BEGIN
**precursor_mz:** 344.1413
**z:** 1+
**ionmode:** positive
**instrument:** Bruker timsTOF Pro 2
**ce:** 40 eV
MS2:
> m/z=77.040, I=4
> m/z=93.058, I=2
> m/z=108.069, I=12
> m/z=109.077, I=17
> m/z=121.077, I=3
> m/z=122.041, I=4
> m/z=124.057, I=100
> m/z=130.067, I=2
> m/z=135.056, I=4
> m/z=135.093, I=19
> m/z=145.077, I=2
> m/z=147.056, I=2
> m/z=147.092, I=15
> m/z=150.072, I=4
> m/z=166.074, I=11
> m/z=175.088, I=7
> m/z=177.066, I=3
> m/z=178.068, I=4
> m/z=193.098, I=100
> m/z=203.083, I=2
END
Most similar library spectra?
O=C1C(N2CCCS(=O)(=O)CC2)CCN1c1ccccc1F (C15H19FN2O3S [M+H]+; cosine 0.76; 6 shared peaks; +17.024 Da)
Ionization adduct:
[M+H]+
Which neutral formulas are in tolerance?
C15H19F2N3O4 (-1.0 ppm), C10H25N5O4S2 (-2.3 ppm), C18H18FN3O3 (+2.3 ppm), C14H27Cl2NO4 (+6.7 ppm); 59 CHNOPSFCl formulas within 10 ppm
Neutral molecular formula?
C18H18FN3O3
Identify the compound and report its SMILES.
c1c(NC(=O)CO)cccc1NC1CCN(c2ccccc2F)C1=O
